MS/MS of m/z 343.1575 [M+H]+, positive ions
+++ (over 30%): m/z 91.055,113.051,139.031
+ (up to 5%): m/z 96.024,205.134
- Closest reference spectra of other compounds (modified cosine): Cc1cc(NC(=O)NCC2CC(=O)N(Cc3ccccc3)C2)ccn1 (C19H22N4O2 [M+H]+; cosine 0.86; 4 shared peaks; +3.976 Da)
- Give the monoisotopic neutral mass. 342.1492
- Deduce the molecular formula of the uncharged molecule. C18H19FN4O2
- Which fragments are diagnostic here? 91.055 = benzyl/tropylium
- Give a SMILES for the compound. c1cncc(F)c1NC(=O)NCC1CC(=O)N(Cc2ccccc2)C1
- Instrument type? Bruker timsTOF Pro 2
- Collision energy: 40 eV
- CCS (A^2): 176.0
